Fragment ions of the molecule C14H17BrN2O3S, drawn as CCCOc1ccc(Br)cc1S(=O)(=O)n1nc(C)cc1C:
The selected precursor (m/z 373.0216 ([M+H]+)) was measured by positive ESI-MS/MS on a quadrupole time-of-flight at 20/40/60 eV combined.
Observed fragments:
Abundant (over 30%): 97.076 [C5H9N2+] 142.950 [C5H4Br+] 190.916 [C5H4BrOS+] 218.911 [C6H4BrO2S+] 373.022 [C14H18BrN2O3S+].
Collision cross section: 170.1
